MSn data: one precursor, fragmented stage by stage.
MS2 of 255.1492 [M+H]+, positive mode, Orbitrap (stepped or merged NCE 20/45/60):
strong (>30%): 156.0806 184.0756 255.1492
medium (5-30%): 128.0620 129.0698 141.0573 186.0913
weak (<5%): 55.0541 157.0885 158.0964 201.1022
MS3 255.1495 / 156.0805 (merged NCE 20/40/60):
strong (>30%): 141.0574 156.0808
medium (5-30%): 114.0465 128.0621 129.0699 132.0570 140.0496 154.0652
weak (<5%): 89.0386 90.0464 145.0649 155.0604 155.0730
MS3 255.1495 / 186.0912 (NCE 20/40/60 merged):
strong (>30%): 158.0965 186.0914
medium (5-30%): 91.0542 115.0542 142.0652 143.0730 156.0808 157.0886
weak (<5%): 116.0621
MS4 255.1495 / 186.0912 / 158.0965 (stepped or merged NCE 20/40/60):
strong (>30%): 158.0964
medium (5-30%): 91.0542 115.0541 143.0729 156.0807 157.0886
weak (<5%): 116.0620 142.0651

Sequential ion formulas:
C16H19N2O+, minus C5H9NO gives C11H10N+
C16H19N2O+, minus C4H7N gives C12H12NO+, minus CO gives C11H12N+
Formula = C16H18N2O
Smiles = c1c(C(=O)NCC2CC2)c(C)nc2ccc(C)cc12
